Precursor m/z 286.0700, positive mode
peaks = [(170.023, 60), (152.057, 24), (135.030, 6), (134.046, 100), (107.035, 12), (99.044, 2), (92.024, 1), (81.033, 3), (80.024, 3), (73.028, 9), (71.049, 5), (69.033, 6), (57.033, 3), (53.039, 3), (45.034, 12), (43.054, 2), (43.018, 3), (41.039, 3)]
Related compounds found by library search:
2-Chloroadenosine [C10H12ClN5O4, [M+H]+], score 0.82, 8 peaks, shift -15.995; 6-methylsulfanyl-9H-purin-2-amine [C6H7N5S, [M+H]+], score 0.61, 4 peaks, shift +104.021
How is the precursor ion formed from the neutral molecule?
[M+H]+
Possible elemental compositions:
C10H12ClN5O3 (-0.5 ppm), C6H10F3N7OS (+2.7 ppm), C8H16FN3O3S2 (+3.5 ppm); 17 CHNOPSFCl formulas within 5 ppm
Which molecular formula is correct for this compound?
C10H12ClN5O3
What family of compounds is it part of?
Purine 2-deoxyribonucleosides
What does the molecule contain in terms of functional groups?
alcohol; imidazole; pyrimidine; aryl chloride
Compound:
Cladribine
Structure, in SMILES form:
Nc1nc(Cl)nc2c1ncn2C1CC(O)C(CO)O1
Instrument:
Orbitrap ID-X
Energy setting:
60% (normalized)
